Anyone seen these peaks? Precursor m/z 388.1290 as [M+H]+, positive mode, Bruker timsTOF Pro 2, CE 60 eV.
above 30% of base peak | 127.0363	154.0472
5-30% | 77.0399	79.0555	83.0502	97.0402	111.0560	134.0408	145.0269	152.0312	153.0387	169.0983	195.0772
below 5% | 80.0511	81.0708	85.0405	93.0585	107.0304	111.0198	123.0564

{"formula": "C17H17F4N3O3", "smiles": "O=C(NCC(F)(F)c1cc(F)cc(F)c1)Nc1cc(C2CCOCC2)on1"}
